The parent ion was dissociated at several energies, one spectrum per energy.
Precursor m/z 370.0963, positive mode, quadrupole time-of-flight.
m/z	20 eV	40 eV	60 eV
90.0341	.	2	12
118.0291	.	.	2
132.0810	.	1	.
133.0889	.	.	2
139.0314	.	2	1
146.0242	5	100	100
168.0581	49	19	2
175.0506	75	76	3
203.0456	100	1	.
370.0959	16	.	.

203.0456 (C10H7N2O3+) is most intense at low collision energy but is overtaken by 146.0242 (C8H4NO2+) at high collision energy.
1. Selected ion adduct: [M+H]+
2. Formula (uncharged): C19H16ClN3O3
3. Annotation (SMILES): C1c2cc(Cl)ccc2CCN1C(=O)Cn1c(=O)[nH]c2ccccc2c1=O
